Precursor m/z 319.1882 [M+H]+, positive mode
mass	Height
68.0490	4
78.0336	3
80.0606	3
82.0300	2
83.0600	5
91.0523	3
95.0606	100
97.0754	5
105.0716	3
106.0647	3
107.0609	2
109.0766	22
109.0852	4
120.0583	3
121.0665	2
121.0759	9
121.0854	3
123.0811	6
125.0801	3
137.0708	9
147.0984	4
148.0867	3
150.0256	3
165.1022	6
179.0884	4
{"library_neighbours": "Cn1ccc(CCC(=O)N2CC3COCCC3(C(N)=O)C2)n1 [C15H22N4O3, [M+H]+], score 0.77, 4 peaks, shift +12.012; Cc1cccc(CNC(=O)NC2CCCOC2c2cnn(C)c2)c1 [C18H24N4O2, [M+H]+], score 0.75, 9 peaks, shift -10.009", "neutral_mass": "318.1804", "formula": "C15H22N6O2", "smiles": "[nH]1cc(CNC(=O)NC2CCCOC2c2cnn(C)c2)c(C)n1", "instrument": "Bruker timsTOF Pro 2", "collision_energy": "60 eV", "ccs": "178.7"}
